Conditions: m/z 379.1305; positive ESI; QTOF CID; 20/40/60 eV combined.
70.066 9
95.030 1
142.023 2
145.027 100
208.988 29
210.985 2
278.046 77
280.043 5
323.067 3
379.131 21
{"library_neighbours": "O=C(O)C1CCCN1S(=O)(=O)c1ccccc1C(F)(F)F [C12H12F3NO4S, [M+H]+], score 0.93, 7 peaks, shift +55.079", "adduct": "[M+H]+", "formula": "C16H21F3N2O3S", "fragments": "278.046 C11H11F3NO2S+; 208.988 C7H4F3O2S+; 145.027 C7H4F3+", "smiles": "FC(F)(F)c1ccccc1S(=O)(=O)N1CCCC1C(=O)NC(C)CC"}
